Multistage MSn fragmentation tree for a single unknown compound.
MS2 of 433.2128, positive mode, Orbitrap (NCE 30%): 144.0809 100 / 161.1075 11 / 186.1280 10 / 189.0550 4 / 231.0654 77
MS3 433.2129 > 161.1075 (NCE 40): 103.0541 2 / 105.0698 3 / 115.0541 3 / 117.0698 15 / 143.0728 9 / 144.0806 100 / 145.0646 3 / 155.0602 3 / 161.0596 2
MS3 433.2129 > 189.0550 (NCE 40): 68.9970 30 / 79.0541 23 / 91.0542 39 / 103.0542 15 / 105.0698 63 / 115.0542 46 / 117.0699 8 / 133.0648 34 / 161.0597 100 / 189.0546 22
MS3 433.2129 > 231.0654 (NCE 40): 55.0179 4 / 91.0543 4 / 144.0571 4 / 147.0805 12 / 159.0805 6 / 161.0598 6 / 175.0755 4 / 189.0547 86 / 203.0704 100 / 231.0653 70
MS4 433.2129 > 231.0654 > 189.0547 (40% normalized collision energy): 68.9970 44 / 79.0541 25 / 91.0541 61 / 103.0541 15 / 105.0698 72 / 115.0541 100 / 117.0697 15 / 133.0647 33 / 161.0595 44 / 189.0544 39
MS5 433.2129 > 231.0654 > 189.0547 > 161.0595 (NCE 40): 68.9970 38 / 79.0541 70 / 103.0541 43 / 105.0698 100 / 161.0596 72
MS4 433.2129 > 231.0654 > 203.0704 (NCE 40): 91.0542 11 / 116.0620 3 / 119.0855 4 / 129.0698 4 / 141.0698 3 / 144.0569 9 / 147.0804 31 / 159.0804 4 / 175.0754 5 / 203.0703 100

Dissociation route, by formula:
C26H29N2O4+ -(C16H16O4)-> C10H13N2+
C26H29N2O4+ -(C15H20N2O)-> C11H9O3+
C26H29N2O4+ -(C13H18N2)-> C13H11O4+ -(C2H2O)-> C11H9O3+ -(CO)-> C10H9O2+
C26H29N2O4+ -(C13H18N2)-> C13H11O4+ -(CO)-> C12H11O3+
- Which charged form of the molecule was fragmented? [M+H]+
- Which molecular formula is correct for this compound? C26H28N2O4
- Superclass/class: Phenylpropanoids and polyketides > Coumarins and derivatives
- Chemical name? N-[2-(1H-indol-3-yl)ethyl]-3-[4-methyl-2-oxo-7-(propan-2-yloxy)-2H-chromen-6-yl]propanamide
- Proposed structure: Cc1cc(=O)oc2cc(OC(C)C)c(CCC(=O)NCCc3c[nH]c4ccccc34)cc12
